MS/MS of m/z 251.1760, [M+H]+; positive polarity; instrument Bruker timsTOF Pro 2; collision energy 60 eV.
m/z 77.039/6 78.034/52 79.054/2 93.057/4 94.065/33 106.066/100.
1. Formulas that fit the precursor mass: C11H23FN2O3 (-2.2 ppm), C14H22N2O2 (+2.4 ppm), C13H27ClO2 (-4.9 ppm), C9H23ClN6 (+5.8 ppm), C7H19FN8O (+8.5 ppm); 7 CHNOPSFCl formulas within 10 ppm
2. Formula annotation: C14H22N2O2
3. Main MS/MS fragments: 106.066 C7H8N+, 94.065 C6H8N+, 78.034 C5H4N+
4. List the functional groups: amide, alcohol, pyridine
5. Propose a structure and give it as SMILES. CCC(C)(C)C(O)C(=O)NCCc1ccccn1
